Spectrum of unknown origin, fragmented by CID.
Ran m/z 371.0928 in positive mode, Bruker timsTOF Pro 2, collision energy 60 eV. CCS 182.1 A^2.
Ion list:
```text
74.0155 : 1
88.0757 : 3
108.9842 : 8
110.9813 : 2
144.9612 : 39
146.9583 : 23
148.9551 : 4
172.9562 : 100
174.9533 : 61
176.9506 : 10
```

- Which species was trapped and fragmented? [M+H]+
- Anyone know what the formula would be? C17H20Cl2N2O3
- Structure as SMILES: O=C(c1ccc(Cl)cc1Cl)N1CCC(C(=O)N2CCOCC2)CC1
